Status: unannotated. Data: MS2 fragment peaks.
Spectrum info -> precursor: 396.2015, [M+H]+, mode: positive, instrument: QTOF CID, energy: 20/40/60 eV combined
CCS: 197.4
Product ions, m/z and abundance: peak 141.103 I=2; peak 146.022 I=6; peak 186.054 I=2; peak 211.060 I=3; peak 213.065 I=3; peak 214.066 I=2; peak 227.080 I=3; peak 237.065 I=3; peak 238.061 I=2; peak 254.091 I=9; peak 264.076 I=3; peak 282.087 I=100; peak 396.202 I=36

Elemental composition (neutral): C19H24F3N5O. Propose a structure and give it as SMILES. CNCC1CCN(C(=O)c2cnn(-c3ccc(C(F)(F)F)cn3)c2C(C)C)C1.
